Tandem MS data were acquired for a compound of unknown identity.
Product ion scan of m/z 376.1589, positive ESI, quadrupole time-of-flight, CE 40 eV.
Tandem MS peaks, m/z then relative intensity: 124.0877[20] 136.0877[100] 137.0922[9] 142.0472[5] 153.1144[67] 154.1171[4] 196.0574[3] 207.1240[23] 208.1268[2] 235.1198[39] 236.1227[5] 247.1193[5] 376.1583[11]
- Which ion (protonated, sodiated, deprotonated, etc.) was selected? [M+H]+
- Fragment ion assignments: 247.1193 C12H15N4O2+, 235.1198 C11H15N4O2+, 207.1240 C10H15N4O+, 196.0574 C10H8F2NO+, 142.0472 C7H6F2N+
- Peak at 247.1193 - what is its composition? C12H15N4O2+
- Which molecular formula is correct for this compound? C18H19F2N5O2
- Double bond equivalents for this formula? 11
- Please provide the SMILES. O=C(NCc1nnc2n1CCCC2)C1CC(=O)N(c2ccc(F)cc2F)C1
